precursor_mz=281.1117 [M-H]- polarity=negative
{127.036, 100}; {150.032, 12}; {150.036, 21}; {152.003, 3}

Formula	C14H16F2N2O2
Rdbe	7
Smiles	CN1CCC(NC(=O)Cc2cccc(F)c2F)CC1=O
Name	2-(2,3-difluorophenyl)-N-(1-methyl-2-oxopiperidin-4-yl)acetamide
Instrument	Bruker timsTOF Pro 2
Collision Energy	20 eV
Ccs	166.3
